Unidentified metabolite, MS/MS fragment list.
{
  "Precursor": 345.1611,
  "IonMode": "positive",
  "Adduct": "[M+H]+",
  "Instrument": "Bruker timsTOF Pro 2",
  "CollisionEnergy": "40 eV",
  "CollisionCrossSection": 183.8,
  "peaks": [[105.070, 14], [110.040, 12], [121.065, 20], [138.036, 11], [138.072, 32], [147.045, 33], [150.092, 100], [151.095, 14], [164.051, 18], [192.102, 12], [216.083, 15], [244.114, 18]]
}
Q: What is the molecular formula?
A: C19H21FN2O3
Q: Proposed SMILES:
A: CCOc1ccccc1C(CC(=O)Nc1ccccc1F)NC(C)=O
